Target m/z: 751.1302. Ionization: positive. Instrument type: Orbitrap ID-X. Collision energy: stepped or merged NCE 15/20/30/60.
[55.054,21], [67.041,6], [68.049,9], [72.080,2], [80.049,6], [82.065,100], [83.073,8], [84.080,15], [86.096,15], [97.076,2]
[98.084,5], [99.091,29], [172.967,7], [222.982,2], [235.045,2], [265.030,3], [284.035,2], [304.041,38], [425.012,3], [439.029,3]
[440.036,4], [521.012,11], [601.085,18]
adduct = [M+H]+
neutral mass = 750.1228
formula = C33H31Cl2F3N6O3S2
fragments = 99.091 C5H11N2+; 82.065 C5H8N+; 55.054 C4H7+
smiles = O=C(NN1CCCCC1)c1nn(-c2ccc(Cl)cc2Cl)c(-c2ccc(C#Cc3ccc(C(F)(F)F)cc3)s2)c1CNS(=O)(=O)N1CCCC1
name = CB1-IN-1
